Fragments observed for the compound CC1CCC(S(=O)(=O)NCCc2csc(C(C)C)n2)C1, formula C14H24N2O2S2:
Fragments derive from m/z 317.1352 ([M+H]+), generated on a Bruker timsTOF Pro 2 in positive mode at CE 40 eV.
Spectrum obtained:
Masse 83.086 Int. 24; Masse 85.011 Int. 6; Masse 127.045 Int. 5; Masse 129.979 Int. 3; Masse 138.038 Int. 2; Masse 139.045 Int. 17; Masse 141.061 Int. 12; Masse 142.069 Int. 100; Masse 154.069 Int. 96; Masse 169.080 Int. 2; Masse 171.095 Int. 14; Masse 217.047 Int. 8
CCS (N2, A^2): 172.8
